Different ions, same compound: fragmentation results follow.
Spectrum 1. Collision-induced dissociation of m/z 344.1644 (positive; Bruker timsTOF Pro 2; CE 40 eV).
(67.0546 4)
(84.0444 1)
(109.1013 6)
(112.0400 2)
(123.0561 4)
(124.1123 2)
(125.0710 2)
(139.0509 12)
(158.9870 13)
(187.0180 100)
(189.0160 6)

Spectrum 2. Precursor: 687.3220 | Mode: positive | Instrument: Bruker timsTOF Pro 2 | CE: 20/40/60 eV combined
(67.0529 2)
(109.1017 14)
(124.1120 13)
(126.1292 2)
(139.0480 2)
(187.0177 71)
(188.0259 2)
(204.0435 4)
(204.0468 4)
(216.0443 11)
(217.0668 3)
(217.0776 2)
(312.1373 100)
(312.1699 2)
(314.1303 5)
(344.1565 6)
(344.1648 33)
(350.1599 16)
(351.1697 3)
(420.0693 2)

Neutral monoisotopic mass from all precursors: 343.1571 from 344.1644 as [M+H]+, 343.1574 from 687.3220 as [2M+H]+.
{"formula": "C15H25N3O4S", "fragments": "from the [2M+H]+ precursor, 312.1373 C14H22N3O3S+; 204.0435 C6H10N3O3S+; 124.1120 C8H14N+; 109.1017 C8H13+", "smiles": "COC1CCC(C)(CNS(=O)(=O)c2cnn3c2OCCC3)CC1"}
